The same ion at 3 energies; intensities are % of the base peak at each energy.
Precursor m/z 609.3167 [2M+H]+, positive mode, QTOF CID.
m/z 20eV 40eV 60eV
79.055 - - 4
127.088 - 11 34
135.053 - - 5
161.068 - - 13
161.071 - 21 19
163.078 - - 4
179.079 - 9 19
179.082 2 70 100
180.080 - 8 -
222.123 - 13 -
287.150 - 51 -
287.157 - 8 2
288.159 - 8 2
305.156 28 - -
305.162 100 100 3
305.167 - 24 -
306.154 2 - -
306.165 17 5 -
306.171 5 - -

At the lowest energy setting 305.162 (C15H21N4O3+) is the base peak; at the highest, 179.082 (C9H11N2O2+) is.
Q: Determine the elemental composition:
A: C15H20N4O3
Q: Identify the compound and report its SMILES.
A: Cc1cc(CN(C)C(=O)c2n[nH]c3c2CC(C)OC3C)no1
